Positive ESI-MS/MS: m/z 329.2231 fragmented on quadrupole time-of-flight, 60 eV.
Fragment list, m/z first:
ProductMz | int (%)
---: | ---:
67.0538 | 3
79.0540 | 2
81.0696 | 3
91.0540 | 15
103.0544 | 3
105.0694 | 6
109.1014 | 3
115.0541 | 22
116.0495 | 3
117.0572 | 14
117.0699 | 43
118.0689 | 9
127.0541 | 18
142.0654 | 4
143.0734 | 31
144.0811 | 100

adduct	[M+H]+
neutral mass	328.2151
precursor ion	C20H29N2O2+
fragments	144.0811 C10H10N+, 143.0734 C10H9N+, 117.0699 C9H9+
diagnostic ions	91.0540 = benzyl/tropylium
formula	C20H28N2O2
rdbe	8
groups	carboxylic acid, secondary amine, benzene ring, indole
smiles	O=C(O)CCCC1CCCC(NCCc2ccc3[nH]ccc3c2)C1
